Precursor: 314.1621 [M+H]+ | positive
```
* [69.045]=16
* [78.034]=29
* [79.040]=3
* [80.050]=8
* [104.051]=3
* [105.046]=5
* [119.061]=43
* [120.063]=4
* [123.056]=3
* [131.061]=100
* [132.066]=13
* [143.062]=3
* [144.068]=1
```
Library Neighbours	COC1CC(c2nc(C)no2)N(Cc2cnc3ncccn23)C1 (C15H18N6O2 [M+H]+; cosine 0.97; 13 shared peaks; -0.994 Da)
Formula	C16H19N5O2
Rdbe	10
Smiles	COC1CC(c2nc(C)no2)N(Cc2cnc3ccccn23)C1
Instrument	Bruker timsTOF Pro 2
Collision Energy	60 eV
Ccs	169.5
